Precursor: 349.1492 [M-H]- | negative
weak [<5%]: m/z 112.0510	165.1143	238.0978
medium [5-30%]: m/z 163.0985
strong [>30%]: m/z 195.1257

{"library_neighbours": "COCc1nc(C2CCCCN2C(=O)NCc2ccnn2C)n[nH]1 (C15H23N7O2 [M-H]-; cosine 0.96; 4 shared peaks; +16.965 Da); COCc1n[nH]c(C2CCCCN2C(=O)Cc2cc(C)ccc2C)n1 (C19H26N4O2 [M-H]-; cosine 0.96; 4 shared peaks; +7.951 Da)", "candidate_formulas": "C17H20F2N4O2 (+3.0 ppm), C11H22N6O7 (+4.2 ppm), C22H23ClN2 (+4.3 ppm), C12H23FN6O3S (+8.1 ppm), C10H25F2N4O5P (+9.7 ppm); 58 CHNOPSFCl formulas within 10 ppm", "formula": "C17H20F2N4O2", "precursor_ion": "C17H19F2N4O2-", "smiles": "N1(C(=O)Cc2c(F)cccc2F)CCCCC1c1nc(COC)n[nH]1", "instrument": "Bruker timsTOF Pro 2", "collision_energy": "40 eV", "ccs": "184.7"}
